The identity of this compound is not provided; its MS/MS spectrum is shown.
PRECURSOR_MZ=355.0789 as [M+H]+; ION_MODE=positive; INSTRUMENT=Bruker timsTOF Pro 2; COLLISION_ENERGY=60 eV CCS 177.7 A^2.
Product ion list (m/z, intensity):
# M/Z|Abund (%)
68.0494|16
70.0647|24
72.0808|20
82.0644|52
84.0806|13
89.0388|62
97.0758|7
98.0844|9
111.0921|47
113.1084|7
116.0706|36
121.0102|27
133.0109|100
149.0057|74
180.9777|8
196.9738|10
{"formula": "C15H18N2O4S2", "smiles": "O=C(O)CN1CCCN(S(=O)(=O)c2csc3ccccc23)CC1", "name": "2-[4-(1-benzothiophene-3-sulfonyl)-1,4-diazepan-1-yl]acetic acid"}
